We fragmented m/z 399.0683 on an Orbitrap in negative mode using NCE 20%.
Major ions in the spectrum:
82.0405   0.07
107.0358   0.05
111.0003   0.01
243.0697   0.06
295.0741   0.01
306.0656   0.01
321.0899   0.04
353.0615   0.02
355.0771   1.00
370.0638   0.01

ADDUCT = [M-H]-
FORMULA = C19H17ClN4O2S
SMILES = c12sc(C)c(C)c1C(c1ccc(Cl)cc1)=NC(CC(=O)O)c1nnc(C)n1-2
